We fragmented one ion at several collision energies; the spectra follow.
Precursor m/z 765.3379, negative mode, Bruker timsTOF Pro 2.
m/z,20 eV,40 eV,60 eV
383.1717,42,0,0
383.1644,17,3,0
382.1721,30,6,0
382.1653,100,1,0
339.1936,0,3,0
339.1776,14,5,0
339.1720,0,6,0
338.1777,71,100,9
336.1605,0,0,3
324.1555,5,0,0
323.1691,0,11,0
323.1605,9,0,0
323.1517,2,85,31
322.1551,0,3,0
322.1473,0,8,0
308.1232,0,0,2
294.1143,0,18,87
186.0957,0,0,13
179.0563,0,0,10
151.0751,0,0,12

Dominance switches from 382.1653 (C22H24NO5-) to 294.1143 (C18H16NO3-) across the collision energy range.
Question: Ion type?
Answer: [2M-H]-
Question: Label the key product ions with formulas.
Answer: 382.1653 C22H24NO5-, 338.1777 C21H24NO3-, 294.1143 C18H16NO3-, 151.0751 C9H11O2-
Question: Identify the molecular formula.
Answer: C22H25NO5
Question: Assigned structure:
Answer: CCOc1ccc(C(=O)N2CCC(C(=O)O)(c3ccccc3)CC2)cc1OC
Question: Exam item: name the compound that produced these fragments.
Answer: 1-(4-ethoxy-3-methoxybenzoyl)-4-phenylpiperidine-4-carboxylic acid
